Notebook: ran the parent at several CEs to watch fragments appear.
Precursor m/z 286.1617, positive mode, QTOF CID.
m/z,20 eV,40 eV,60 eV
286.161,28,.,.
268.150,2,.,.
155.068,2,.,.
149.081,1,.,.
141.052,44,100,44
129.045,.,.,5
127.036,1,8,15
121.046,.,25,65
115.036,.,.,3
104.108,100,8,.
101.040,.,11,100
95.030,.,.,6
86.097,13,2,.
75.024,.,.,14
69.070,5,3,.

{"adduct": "[M+H]+", "fragments": "141.052 C8H7F2+; 127.036 C7H5F2+; 104.108 C5H14NO+; 86.097 C5H12N+", "formula": "C15H21F2NO2", "smiles": "CC(CC(=O)NC(CO)C(C)C)c1ccc(F)cc1F", "name": "3-(2,4-difluorophenyl)-N-[(2S)-1-hydroxy-3-methylbutan-2-yl]butanamide"}
